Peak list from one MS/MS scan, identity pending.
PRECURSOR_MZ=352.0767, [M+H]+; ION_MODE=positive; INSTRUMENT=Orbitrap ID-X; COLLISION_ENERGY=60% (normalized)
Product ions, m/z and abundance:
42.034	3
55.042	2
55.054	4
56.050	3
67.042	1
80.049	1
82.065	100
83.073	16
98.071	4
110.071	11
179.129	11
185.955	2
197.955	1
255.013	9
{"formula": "C14H18BrN5O", "smiles": "Cc1nnc(CN2CCC(Oc3ccncc3Br)C2)n1C", "name": "3-bromo-4-({1-[(4,5-dimethyl-4H-1,2,4-triazol-3-yl)methyl]pyrrolidin-3-yl}oxy)pyridine"}
